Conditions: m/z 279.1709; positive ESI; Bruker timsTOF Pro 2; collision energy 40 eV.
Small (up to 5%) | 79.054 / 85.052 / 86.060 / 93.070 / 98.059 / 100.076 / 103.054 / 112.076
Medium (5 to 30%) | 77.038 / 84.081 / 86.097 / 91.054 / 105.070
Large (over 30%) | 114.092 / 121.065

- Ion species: [M+H]+
- Molecular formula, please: C15H22N2O3
- Which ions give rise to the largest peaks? 121.065 C8H9O+; 114.092 C6H12NO+; 84.081 C5H10N+
- Which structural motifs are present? amide; alcohol; tertiary amine; benzene ring; morpholine
- Inferred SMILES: c1ccc(CO)cc1CNC(=O)C1CN(CC)CCO1
- Name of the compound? 4-ethyl-N-{[3-(hydroxymethyl)phenyl]methyl}morpholine-2-carboxamide
